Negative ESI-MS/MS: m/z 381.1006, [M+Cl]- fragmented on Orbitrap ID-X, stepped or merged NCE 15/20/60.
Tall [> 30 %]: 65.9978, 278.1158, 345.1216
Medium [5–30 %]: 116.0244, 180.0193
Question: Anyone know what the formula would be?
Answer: C16H19ClN6O
Question: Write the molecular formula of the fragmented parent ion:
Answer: C16H19Cl2N6O-
Question: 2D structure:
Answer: CC1CCN(C(=O)CC#N)CC1N(C)c1nc(Cl)nc2[nH]ccc12
